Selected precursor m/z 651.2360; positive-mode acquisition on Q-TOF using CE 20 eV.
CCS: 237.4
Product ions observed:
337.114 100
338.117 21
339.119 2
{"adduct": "[2M+Na]+", "formula": "C15H17F3N2O2"}
